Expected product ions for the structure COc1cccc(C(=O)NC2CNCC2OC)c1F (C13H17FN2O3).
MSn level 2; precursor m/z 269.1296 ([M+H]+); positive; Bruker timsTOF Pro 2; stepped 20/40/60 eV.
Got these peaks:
68.050 509 C4H6N+
95.030 302 C6H4F+
110.017 303 C6H3FO+
125.040 243 C7H6FO+
153.035 999 C8H6FO2+
170.062 319 C8H9FNO2+
237.104 399 C12H14FN2O2+
269.130 998 C13H18FN2O3+
